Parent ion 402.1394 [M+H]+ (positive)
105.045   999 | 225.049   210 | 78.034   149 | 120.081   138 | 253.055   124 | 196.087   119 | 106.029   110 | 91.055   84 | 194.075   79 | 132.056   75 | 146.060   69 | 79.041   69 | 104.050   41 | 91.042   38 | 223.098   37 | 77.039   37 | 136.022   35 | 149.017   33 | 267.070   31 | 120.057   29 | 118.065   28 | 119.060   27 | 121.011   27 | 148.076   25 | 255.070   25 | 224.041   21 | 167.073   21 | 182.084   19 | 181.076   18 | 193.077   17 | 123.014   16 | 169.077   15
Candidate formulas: C22H19N5OS (+2.7 ppm), C21H18F3N3O2 (-7.4 ppm), C14H20FN7O4S (+9.9 ppm); 140 CHNOPSFCl formulas within 10 ppm
Deduce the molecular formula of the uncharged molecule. C22H19N5OS
Deduce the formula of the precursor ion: C22H20N5OS+
Which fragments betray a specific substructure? 77.039 = phenyl
What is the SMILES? CN(C(=O)CSc1nnc(-c2ccncc2)n1-c1ccccc1)c1ccccc1
Instrument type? Bruker timsTOF Pro 2
Energy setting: 60 eV
CCS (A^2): 205.3
